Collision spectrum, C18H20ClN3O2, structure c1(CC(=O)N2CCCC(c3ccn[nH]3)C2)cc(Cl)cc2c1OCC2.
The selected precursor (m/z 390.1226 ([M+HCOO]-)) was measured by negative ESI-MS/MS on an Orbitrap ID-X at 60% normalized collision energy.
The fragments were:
{"mzs": [44.998,81.045,150.103,193.006],
 "intensities": [100,6,54,29],
 "ion": ["","C4H5N2-","C8H12N3-","C10H6ClO2-"]}
